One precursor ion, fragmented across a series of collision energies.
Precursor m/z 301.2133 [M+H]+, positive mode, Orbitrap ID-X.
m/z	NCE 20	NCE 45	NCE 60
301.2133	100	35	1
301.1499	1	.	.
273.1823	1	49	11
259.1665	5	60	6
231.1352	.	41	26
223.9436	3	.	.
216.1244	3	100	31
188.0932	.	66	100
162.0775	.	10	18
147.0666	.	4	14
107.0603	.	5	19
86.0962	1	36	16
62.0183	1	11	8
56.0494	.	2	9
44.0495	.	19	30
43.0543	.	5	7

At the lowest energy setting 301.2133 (C16H25N6+) is the base peak; at the highest, 188.0932 (C9H10N5+) is.
Assigned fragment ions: 273.1823 C14H21N6+; 259.1665 C13H19N6+; 231.1352 C11H15N6+; 216.1244 C11H14N5+; 188.0932 C9H10N5+; 162.0775 C7H8N5+; 147.0666 C7H7N4+; 86.0962 C5H12N+. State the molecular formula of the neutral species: C16H24N6. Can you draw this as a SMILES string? CC(C)N1CCN(c2ccc3nnc(C4CCC4)n3n2)CC1. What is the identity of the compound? 1-{3-CYCLOBUTYL-[1,2,4]TRIAZOLO[4,3-B]PYRIDAZIN-6-YL}-4-(PROPAN-2-YL)PIPERAZINE.
